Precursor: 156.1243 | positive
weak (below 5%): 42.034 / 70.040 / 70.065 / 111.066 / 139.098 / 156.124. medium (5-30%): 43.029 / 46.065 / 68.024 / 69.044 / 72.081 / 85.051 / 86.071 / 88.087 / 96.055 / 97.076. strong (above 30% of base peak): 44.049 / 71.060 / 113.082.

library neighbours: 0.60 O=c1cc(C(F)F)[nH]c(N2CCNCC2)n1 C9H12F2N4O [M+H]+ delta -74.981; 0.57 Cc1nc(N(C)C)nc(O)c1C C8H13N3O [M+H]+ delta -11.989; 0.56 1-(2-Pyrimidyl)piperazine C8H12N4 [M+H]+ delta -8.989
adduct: [M+H]+
neutral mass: 155.1171
candidate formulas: C6H13N5 (-0.5 ppm)
formula: C6H13N5
fragments: 113.082 C4H9N4+, 86.071 C3H8N3+, 85.051 C2H5N4+, 71.060 C3H7N2+, 69.044 C3H5N2+, 68.024 C2H2N3+, 46.065 C2H8N+, 44.049 C2H6N+
groups: guanidine
smiles: CC1N=C(N)NC(N(C)C)=N1
instrument: Orbitrap ID-X
collision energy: NCE 45
